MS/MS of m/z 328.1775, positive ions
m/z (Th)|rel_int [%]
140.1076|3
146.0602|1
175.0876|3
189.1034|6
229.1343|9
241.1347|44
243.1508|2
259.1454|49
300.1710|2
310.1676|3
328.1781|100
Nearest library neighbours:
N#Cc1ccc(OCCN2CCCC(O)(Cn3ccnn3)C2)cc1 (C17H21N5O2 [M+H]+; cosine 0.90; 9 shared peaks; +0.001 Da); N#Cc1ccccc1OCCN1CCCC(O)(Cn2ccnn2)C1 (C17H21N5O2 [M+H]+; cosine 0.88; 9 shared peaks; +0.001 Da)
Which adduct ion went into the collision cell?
[M+H]+
Exact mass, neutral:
327.1695
Empirical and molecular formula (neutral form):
C17H21N5O2
Composition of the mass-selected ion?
C17H22N5O2+
The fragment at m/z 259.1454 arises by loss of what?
C2H3N3
Give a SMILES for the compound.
C(COc1cccc(C#N)c1)N1CCCC(O)(Cn2ccnn2)C1
MS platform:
Bruker timsTOF Pro 2
Which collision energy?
20 eV
Collision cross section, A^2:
171.4
